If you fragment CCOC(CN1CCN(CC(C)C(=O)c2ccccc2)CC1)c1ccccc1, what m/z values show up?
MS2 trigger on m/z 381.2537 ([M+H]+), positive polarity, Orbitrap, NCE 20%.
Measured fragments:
97.0761 | 8 "C5H9N2+" / 201.1389 | 14 "C13H17N2+" / 247.1809 | 100 "C15H23N2O+" / 381.2541 | 10 "C24H33N2O2+"
